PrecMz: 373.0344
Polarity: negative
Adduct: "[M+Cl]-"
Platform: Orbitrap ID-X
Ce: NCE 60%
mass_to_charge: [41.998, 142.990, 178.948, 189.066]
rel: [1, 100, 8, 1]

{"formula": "C13H14ClF3N2O3", "smiles": "CCC(C)NC(=O)NC1(C(F)(F)F)Oc2ccc(Cl)cc2O1"}
